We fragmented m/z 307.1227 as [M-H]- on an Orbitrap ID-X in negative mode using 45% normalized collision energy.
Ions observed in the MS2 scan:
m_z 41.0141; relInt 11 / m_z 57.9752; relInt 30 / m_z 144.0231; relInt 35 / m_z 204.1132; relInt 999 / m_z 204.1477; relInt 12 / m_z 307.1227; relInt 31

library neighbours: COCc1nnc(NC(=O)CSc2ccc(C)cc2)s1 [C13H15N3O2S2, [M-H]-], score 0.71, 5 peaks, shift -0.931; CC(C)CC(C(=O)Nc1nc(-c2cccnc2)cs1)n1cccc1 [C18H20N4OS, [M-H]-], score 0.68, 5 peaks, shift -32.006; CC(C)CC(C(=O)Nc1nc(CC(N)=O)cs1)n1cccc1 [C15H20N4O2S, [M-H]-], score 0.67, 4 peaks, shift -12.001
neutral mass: 308.1307
formula: C14H20N4O2S
fragments: 144.0231 C4H6N3OS-
smiles: COCc1nnc(NC(=O)C(CC(C)C)n2cccc2)s1
